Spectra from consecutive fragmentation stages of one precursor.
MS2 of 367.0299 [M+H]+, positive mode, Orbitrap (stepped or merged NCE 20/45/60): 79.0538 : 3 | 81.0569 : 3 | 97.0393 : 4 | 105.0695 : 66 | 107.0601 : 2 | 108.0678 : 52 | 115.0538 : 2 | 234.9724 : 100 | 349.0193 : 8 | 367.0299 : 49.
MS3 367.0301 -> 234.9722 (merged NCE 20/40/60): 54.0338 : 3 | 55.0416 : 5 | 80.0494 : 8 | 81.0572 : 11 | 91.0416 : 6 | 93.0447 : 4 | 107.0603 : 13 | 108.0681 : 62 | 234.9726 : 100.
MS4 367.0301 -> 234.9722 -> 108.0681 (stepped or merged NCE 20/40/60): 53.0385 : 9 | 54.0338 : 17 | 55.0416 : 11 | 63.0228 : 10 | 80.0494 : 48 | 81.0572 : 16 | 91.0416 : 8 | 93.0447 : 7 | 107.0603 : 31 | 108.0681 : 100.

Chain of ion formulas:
C15H16IN2O+ -(C9H8O)-> C6H8IN2+ -(I)-> C6H8N2+
Formula: C15H15IN2O
Smiles: Cc1ccccc1CC(=O)Nc1ccc(I)c(C)n1
